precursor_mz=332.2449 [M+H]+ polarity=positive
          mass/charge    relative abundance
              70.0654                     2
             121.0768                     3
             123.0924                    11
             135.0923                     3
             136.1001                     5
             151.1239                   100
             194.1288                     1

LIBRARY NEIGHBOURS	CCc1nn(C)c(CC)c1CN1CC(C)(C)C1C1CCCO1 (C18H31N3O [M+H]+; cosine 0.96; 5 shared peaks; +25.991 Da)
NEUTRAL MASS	331.2372
FORMULA	C18H29N5O
PRECURSOR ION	C18H30N5O+
SMILES	CCc1nn(C)c(CC)c1CNC1CCCOC1c1nccn1C
INSTRUMENT	Bruker timsTOF Pro 2
COLLISION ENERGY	stepped 20/40/60 eV
CCS	181.5
